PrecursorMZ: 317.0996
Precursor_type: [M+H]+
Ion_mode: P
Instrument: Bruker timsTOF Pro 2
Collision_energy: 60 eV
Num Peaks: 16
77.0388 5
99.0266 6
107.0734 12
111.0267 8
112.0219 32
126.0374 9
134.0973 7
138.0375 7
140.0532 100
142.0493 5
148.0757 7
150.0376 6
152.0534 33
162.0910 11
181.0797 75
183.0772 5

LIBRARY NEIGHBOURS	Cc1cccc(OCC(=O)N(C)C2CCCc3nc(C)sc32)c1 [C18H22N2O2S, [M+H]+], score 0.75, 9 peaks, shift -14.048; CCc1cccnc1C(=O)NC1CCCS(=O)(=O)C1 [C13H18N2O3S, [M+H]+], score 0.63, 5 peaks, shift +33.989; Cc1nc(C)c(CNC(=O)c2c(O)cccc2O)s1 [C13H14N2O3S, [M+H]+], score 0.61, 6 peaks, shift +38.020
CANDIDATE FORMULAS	C13H20N2O3S2 (+2.5 ppm), C11H25O4PS2 (-2.7 ppm), C18H17FO2S (-3.2 ppm), C15H19Cl2FN2 (+4.4 ppm), C13H20F4S2 (-6.1 ppm); 61 CHNOPSFCl formulas within 10 ppm
FORMULA	C13H20N2O3S2
RDBE	5
SMILES	Cc1nc2c(s1)C(N(C)C(=O)C(C)S(C)(=O)=O)CCC2
NAME	2-methanesulfonyl-N-methyl-N-(2-methyl-4,5,6,7-tetrahydro-1,3-benzothiazol-7-yl)propanamide
